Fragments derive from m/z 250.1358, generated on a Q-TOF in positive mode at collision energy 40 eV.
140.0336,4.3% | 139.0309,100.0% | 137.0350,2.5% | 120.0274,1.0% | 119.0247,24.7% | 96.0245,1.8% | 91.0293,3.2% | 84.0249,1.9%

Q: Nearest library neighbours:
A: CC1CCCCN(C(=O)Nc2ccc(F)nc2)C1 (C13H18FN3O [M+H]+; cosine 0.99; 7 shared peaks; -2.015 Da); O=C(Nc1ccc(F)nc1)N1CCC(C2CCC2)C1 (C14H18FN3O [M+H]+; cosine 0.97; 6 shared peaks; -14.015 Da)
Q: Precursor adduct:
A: [M+H]+
Q: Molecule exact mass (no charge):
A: 249.1277
Q: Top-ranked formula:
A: C13H16FN3O
Q: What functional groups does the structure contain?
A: urea, pyridine, aryl fluoride
Q: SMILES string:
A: O=C(Nc1ccc(F)nc1)N1CC(C2CCC2)C1
